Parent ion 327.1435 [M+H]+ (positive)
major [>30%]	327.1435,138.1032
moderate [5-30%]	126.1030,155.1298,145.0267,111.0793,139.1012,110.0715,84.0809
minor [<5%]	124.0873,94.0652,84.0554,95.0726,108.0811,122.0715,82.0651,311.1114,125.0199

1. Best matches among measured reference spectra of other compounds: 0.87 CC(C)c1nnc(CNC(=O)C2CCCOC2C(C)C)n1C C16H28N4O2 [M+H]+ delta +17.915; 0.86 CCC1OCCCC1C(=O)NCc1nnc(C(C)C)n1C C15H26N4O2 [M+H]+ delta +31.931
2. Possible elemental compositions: C12H27ClN4S2 (-1.1 ppm), C15H17F3N4O (+2.4 ppm), C13H22F3N2O2P (-2.7 ppm), C12H26N2O4S2 (+8.7 ppm); 46 CHNOPSFCl formulas within 10 ppm
3. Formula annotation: C15H17F3N4O
4. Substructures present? amide, benzene ring, aryl fluoride
5. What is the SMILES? CC(C)c1nnc(CNC(=O)Cc2cc(F)c(F)cc2F)n1C
6. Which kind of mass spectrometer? Bruker timsTOF Pro 2
7. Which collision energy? 20/40/60 eV combined
8. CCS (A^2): 173.5
